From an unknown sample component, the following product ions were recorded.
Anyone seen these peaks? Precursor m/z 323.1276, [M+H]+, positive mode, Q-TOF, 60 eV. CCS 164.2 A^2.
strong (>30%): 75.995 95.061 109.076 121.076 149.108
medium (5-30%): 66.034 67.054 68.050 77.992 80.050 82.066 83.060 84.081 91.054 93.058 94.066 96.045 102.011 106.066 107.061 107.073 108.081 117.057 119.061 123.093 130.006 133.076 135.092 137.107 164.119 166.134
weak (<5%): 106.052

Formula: C15H19ClN4O2
Smiles: Cc1noc(Cl)c1CC(=O)N1CCC(c2ccn(C)n2)CC1
Name: 2-(5-chloro-3-methyl-1,2-oxazol-4-yl)-1-[4-(1-methyl-1H-pyrazol-3-yl)piperidin-1-yl]ethan-1-one
